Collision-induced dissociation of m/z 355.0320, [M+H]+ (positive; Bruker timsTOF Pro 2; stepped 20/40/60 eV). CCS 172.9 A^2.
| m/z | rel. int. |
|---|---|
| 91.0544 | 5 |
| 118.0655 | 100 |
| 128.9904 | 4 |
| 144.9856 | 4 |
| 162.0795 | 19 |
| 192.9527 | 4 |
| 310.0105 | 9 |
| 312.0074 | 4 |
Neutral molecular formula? C15H12ClFN2O3S
What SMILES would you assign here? NC(=O)C1Cc2ccccc2N1S(=O)(=O)c1ccc(Cl)cc1F
